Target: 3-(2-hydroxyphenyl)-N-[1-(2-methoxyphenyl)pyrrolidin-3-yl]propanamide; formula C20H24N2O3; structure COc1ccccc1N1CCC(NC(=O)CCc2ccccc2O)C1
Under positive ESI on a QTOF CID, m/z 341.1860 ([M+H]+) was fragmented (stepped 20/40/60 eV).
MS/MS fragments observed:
77.0391  8.5% [C6H5+]
107.0495  36.7% [C7H7O+]
120.0448  7.6% [C7H6NO+]
121.0616  19.9%
133.0529  20.0% [C8H7NO+]
136.0761  8.6% [C8H10NO+]
148.0761  4.0% [C9H10NO+]
160.0761  11.0% [C10H10NO+]
161.0836  11.0% [C10H11NO+]
176.1073  53.9% [C11H14NO+]
193.1339  21.6% [C11H17N2O+]
341.1867  100.0% [C20H25N2O3+]
